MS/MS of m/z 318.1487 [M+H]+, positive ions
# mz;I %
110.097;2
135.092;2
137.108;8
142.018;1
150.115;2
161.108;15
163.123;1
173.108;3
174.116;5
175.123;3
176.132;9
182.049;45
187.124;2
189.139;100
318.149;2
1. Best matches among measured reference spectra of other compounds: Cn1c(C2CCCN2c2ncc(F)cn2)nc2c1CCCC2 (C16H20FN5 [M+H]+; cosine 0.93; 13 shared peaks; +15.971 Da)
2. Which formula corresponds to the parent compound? C16H20ClN5
3. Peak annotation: 189.139 C12H17N2+, 182.049 C8H9ClN3+, 174.116 C11H14N2+, 137.108 C8H13N2+
4. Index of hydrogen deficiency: 9
5. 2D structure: Cn1c(C2CCCN2c2ncc(Cl)cn2)nc2c1CCCC2
6. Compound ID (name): 2-[1-(5-chloropyrimidin-2-yl)pyrrolidin-2-yl]-1-methyl-4,5,6,7-tetrahydro-1H-1,3-benzodiazole
7. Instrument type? Bruker timsTOF Pro 2
8. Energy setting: 40 eV
9. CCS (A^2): 175.7
